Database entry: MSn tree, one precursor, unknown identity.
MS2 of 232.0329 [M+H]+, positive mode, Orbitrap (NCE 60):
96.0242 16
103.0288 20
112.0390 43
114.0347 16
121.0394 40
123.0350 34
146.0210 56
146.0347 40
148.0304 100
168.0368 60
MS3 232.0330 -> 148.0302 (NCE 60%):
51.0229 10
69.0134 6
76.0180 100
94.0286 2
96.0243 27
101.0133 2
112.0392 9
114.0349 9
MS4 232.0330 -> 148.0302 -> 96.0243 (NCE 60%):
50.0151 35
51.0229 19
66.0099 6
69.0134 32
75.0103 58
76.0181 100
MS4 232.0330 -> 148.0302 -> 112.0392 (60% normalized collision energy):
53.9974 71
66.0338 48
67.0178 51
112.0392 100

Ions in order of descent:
C8H5F3N3O2+ -(CH2F2O2)-> C7H3FN3+ -(C2N2)-> C5H3FN+
1. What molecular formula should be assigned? C8H4F3N3O2
2. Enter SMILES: O=C(O)c1nnc2c(C(F)(F)F)cccn12
